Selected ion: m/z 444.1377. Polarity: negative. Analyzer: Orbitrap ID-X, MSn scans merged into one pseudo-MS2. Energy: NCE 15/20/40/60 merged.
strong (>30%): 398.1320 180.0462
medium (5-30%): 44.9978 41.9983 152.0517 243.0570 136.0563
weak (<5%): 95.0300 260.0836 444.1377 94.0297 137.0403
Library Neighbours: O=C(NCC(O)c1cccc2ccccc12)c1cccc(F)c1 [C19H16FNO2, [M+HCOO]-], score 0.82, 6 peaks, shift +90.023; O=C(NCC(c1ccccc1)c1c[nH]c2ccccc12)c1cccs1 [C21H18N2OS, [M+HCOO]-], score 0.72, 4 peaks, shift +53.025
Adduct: [M+HCOO]-
Formula: C21H19F2N3O3
Rdbe: 13
Groups: alcohol, urea, benzene ring, pyridine, aryl fluoride
Smiles: Fc1cc(CNC(=O)NCC(O)c2ccc(F)cc2)ccc1Oc1cccnc1
